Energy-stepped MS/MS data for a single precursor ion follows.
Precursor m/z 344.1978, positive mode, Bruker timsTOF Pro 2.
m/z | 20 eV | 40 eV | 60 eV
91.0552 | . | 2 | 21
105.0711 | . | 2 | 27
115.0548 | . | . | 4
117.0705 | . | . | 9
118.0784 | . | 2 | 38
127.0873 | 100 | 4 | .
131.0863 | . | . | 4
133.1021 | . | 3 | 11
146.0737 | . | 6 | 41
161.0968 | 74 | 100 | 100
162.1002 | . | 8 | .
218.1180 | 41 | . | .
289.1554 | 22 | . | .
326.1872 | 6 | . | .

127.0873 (C6H11N2O+) dominates at low energy and 161.0968 (C11H13O+) at high energy.
Which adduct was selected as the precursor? [M+H]+. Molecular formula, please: C19H25N3O3. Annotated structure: C#CCNC(=O)CCNC(=O)CNC(=O)c1ccc(C(C)(C)C)cc1.
